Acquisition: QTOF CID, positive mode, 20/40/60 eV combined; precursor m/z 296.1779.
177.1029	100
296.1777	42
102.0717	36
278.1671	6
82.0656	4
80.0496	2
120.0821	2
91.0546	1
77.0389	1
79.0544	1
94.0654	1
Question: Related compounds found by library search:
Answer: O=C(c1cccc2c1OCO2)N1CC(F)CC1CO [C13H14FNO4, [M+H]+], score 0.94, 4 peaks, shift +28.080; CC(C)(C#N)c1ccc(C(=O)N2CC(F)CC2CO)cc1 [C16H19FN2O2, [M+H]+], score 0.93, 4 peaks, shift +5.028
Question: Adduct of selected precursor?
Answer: [M+H]+
Question: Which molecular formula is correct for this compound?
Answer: C15H22FN3O2
Question: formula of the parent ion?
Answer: C15H23FN3O2+
Question: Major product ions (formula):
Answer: 278.1671 C15H21FN3O+, 102.0717 C5H9FN+, 82.0656 C5H8N+
Question: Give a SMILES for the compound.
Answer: O=C(c1cc(C2CCCCC2)n[nH]1)N1CC(F)CC1CO
